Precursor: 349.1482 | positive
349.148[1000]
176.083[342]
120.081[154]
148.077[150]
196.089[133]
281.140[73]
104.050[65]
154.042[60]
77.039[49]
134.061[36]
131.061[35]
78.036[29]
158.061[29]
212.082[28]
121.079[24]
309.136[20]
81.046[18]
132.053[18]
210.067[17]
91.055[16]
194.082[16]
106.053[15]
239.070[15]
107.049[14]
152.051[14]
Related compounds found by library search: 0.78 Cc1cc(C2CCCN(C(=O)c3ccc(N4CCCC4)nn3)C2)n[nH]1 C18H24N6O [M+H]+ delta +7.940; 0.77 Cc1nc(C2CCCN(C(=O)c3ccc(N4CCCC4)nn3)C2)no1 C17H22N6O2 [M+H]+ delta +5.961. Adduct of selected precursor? [M+H]+. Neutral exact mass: 348.1398. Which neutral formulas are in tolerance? C20H20N4S (+0.2 ppm), C17H18F2N4O2 (+3.3 ppm), C12H25FO10 (-6.5 ppm); 71 CHNOPSFCl formulas within 10 ppm. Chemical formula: C17H18F2N4O2. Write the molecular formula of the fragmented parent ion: C17H19F2N4O2+. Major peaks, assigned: 281.140 C16H17N4O+. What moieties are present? amide; benzene ring; pyrrolidine. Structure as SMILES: O=C(Nc1c(C)cccc1OC(F)F)c1ccc(N2CCCC2)nn1. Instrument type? Bruker timsTOF Pro 2. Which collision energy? 20/40/60 eV combined. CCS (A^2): 185.5.
